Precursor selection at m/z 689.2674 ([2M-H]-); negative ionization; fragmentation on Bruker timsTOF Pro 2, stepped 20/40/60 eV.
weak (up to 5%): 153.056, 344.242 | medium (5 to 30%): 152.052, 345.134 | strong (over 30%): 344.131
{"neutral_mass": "345.1376", "formula": "C19H20FNO4", "fragments": "344.131 C19H19FNO4-, 152.052 C8H7FNO-", "rdbe": "10", "groups": "carboxylic acid; amide; methoxy; benzene ring; aryl fluoride", "smiles": "COc1cccc(C(C)(CC(=O)O)NC(=O)c2cccc(F)c2C)c1"}
